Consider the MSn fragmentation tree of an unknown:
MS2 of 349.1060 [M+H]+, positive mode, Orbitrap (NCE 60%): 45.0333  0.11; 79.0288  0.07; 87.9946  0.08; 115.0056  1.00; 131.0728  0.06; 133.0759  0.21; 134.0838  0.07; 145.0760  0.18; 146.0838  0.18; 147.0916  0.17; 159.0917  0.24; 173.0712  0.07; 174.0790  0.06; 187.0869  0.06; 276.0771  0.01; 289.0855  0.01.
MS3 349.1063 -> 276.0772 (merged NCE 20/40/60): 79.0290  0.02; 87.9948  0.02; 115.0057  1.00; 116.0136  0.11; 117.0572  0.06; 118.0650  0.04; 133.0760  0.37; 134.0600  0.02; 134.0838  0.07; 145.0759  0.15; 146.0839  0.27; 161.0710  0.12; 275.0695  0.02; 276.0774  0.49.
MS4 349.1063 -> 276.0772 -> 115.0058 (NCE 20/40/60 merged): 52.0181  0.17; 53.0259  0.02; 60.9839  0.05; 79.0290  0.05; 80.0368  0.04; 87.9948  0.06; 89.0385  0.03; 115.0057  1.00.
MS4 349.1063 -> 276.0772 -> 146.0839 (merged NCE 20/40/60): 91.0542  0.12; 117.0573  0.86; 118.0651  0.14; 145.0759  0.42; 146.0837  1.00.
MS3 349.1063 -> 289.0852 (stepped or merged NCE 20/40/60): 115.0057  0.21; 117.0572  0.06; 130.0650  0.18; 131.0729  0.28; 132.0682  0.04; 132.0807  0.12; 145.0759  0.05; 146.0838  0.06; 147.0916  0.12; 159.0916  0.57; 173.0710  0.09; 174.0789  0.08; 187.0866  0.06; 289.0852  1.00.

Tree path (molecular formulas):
C16H18ClN4O3+ -(C2H4O2)-> C14H14ClN4O+
formula	C16H17ClN4O3
smiles	COCC(=O)N1CCc2cc(NC(=O)Cn3cc(Cl)cn3)ccc21
